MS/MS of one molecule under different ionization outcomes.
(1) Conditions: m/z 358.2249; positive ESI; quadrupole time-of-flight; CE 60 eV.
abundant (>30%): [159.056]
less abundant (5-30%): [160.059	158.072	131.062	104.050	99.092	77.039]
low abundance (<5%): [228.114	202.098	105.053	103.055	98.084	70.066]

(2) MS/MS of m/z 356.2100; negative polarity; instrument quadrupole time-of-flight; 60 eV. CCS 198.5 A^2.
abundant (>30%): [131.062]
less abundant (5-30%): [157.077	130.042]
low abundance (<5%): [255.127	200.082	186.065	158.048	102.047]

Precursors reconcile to 357.2176 from 358.2249 as [M+H]+, 357.2173 from 356.2100 as [M-H]-.
Candidate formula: C19H27N5O2
Note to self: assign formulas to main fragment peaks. from the [M-H]- precursor, 200.082 C11H10N3O-, 131.062 C8H7N2-, 130.042 C7H4N3-
Deduced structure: CCN(CC)C(=O)CN1CCN(C(=O)c2n[nH]c3ccc(C)cc23)CC1
Compound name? N,N-diethyl-2-[4-(5-methyl-1H-indazole-3-carbonyl)piperazin-1-yl]acetamide
